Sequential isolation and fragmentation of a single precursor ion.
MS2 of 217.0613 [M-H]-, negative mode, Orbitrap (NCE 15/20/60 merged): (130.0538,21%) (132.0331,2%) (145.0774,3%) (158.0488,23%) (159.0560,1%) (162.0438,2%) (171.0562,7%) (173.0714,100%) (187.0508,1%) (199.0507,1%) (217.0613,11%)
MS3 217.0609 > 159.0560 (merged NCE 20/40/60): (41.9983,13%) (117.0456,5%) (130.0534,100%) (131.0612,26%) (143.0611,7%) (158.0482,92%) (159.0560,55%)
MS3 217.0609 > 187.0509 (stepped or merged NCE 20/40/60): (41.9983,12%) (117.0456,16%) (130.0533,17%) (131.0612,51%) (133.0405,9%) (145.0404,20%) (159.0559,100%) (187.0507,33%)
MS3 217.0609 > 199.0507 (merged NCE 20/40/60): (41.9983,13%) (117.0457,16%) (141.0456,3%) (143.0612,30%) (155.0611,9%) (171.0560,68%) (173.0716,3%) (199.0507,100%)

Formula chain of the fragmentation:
C11H9N2O3- -(C2H2O2)-> C9H7N2O-
C11H9N2O3- -(CH2O)-> C10H7N2O2-
C11H9N2O3- -(H2O)-> C11H7N2O2-
{"formula": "C11H10N2O3", "smiles": "O=C(O)CCc1nc2ccccc2[nH]c1=O"}
